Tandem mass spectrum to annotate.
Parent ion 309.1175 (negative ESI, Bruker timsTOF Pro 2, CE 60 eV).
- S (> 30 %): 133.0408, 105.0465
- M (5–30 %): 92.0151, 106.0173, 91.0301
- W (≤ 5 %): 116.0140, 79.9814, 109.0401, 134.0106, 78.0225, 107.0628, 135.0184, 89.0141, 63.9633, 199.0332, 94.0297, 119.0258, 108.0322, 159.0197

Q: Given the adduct [M-H]-, what is the neutral mass? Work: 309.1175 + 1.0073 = 310.1248 Da.
Of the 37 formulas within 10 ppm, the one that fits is C14H16F2N4O2 (+2.1 ppm, RDBE 8).
Annotated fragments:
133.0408 C7H5N2O-, loss of C7H10F2N2O
116.0140 C7H2NO-, loss of C7H13F2N3O
109.0401 C5H5N2O-, loss of C9H10F2N2O
106.0173 C5H2N2O-, loss of C9H13F2N2O
91.0301 C5H3N2-, loss of C9H12F2N2O2
Substructures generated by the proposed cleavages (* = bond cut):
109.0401 *Nc1cccc(O*)n1
106.0173 *Nc1cccc(O*)n1
91.0301 *Nc1cccc(*)n1
Best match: N#CC1CCN(C(=O)Nc2cccc(OCC(F)F)n2)CC1 [C14H16F2N4O2]
